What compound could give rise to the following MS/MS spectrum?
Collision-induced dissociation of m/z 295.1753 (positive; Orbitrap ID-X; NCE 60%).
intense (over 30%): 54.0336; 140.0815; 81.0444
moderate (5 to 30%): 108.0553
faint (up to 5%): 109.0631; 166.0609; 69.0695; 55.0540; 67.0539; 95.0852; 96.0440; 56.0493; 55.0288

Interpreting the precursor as [M+H]+ gives M = 295.1753 - 1.0073, i.e. 294.1680 Da.
8 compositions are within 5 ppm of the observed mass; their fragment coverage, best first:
C14H22N4O3 -4.0 ppm, 100%
C8H23N8O2P -0.5 ppm, 89%
C12H21F3N4O +4.3 ppm, 89%
Top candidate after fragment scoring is C14H22N4O3 at -4.0 ppm with RDBE 6.
Fragments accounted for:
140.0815 C6H10N3O+, loss of C8H13NO2
109.0631 C5H7N3+, loss of C9H16NO3
108.0553 C5H6N3+, loss of C9H17NO3
81.0444 C4H5N2+, loss of C10H18N2O3
54.0336 C3H4N+, loss of C11H19N3O3
Bond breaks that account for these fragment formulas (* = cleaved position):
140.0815 *Nc1cc(COC)ncn1
109.0631 *Cc1cc(N*)ncn1
108.0553 *Cc1cc(N*)ncn1
81.0444 *c1cc(*)ncn1
On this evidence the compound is 1-(2,2-dimethyloxan-4-yl)-3-[6-(methoxymethyl)pyrimidin-4-yl]urea (C14H22N4O3), SMILES c1(COC)cc(NC(=O)NC2CCOC(C)(C)C2)ncn1.
